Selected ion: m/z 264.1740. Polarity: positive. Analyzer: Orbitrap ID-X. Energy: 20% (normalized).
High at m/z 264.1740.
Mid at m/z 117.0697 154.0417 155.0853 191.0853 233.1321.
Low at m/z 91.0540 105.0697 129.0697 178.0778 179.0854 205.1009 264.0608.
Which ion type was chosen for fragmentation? [M+H]+
Give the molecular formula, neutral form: C19H21N
Precursor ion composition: C19H22N+
Which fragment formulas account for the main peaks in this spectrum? 233.1321 C18H17+; 191.0853 C15H11+; 155.0853 C12H11+; 117.0697 C9H9+; 105.0697 C8H9+
Any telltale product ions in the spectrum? 91.0540 = benzyl/tropylium
State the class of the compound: Dibenzocycloheptenes
Give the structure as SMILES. CNCCCC1c2ccccc2C=Cc2ccccc21
Compound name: protriptyline
